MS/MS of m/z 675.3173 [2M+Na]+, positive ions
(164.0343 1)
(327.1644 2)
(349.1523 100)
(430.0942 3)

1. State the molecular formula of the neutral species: C19H22N2O3
2. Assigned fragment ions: 349.1523 C19H22N2NaO3+
3. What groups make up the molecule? amide; benzene ring; pyridine
4. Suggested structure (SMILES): C1COc2nc(C(=O)N(CC(C)C)c3ccc(C)cc3)ccc2O1
5. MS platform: Bruker timsTOF Pro 2
6. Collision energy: 40 eV
7. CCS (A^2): 267.9
